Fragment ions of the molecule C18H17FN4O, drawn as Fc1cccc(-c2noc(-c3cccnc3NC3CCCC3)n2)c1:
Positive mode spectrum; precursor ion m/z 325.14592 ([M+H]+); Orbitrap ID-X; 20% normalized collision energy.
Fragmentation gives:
Abundant (above 30% of base peak): 325.14441	257.08285	189.10185 | Less abundant (5-30%): 120.08046
